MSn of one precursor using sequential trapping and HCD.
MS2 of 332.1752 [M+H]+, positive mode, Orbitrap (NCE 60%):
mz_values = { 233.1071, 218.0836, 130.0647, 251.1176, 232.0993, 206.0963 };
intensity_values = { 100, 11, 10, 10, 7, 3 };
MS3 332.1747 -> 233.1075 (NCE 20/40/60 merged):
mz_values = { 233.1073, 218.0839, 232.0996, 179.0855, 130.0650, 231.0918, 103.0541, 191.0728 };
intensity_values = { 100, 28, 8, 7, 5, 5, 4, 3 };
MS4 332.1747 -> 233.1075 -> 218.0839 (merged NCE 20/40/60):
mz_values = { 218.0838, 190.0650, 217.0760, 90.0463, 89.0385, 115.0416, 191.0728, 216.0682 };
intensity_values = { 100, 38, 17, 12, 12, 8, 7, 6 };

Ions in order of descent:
C21H22N3O+ -(C5H9NO)-> C16H13N2+ -(CH3)-> C15H10N2+
FORMULA: C21H21N3O
SMILES: Cc1ccc2nc(C(=O)N3CCCC3)cc(Nc3ccccc3)c2c1
